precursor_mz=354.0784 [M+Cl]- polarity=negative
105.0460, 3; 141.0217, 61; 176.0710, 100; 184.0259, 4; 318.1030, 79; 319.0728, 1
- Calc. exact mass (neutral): 319.1088
- Formula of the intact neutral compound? C16H18ClN3O2
- Please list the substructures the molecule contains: alcohol; urea; benzene ring; pyridine; aryl chloride
- Resolved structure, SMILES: Cc1nccc(NC(=O)NC(CO)Cc2ccccc2)c1Cl
- Instrument: Bruker timsTOF Pro 2
- CE: 20 eV
- CCS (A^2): 261.5
